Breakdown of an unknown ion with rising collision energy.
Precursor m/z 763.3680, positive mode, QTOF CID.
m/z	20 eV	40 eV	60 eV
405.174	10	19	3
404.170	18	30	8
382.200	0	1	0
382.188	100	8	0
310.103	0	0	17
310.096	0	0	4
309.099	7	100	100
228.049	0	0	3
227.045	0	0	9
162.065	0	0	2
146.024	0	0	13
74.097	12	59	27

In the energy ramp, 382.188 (C20H24N5O3+) starts as the base peak and 309.099 (C16H13N4O3+) ends as it.
1. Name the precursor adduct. [2M+H]+
2. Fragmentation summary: 382.188 C20H24N5O3+, 309.099 C16H13N4O3+, 146.024 C8H4NO2+, 74.097 C4H12N+
3. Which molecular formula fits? C20H23N5O3
4. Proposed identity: N-[2-(diethylcarbamoyl)phenyl]-5-[(4-methyl-1H-pyrazol-1-yl)methyl]-1,2-oxazole-3-carboxamide
5. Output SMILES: CCN(CC)C(=O)c1ccccc1NC(=O)c1cc(Cn2cc(C)cn2)on1
